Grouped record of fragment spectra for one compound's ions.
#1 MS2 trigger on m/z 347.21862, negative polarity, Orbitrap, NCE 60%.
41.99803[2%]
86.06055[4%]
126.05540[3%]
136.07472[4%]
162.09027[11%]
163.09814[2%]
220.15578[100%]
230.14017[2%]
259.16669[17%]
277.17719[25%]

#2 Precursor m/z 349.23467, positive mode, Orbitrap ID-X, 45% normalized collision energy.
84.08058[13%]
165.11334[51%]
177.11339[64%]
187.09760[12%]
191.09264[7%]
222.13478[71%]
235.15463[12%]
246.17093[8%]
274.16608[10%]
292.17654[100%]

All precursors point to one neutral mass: 348.2259 from 347.21862 as [M-H]-; 348.2274 from 349.23467 as [M+H]+.
FORMULA: C17H28N6O2
FRAGMENTS: from the [M-H]- precursor, 277.17719 C13H21N6O-, 259.16669 C13H19N6-, 220.15578 C11H18N5-, 162.09027 C8H10N4-, 136.07472 C6H8N4-
SMILES: CCCC(=O)NCC(=O)Nc1c(C)nc(N2CCN(C)CC2)nc1C
